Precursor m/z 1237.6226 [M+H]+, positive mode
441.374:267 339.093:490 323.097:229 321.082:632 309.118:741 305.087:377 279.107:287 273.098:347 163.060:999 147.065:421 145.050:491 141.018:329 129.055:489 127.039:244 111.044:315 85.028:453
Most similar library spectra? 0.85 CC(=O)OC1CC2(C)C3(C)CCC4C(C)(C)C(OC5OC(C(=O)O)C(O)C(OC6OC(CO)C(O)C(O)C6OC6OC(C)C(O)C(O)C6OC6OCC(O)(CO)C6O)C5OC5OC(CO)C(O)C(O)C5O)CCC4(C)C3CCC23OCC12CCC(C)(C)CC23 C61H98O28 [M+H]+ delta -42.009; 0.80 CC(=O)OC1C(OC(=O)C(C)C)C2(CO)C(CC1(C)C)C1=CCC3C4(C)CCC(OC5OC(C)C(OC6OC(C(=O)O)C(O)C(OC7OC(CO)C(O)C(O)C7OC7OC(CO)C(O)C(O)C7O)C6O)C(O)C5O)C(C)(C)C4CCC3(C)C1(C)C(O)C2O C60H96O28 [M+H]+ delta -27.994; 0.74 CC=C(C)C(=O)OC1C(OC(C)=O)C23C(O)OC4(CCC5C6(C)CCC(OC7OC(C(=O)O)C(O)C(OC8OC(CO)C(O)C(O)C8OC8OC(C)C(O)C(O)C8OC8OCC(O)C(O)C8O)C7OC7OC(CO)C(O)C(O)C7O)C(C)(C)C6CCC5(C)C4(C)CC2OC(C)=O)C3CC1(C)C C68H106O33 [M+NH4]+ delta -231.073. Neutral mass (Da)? 1236.6139. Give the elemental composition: C59H96O27. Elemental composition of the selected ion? C59H97O27+. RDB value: 12. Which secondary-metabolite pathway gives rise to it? Terpenoids / Triterpenoids. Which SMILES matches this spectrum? CC1OC(OC2C(OC3C(O)C(C(=O)O)OC(OC4CCC5(C)C(CCC6(C)C5CCC57OCC8(CCC(C)(C)CC85)C(O)CC67C)C4(C)C)C3OC3OC(CO)C(OC4OCC(O)C(O)C4O)C(O)C3O)OC(CO)C(O)C2O)C(O)C(O)C1O. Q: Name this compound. Primulic acid 2. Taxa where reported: Primula veris. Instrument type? Orbitrap ID-X. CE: NCE 20%.
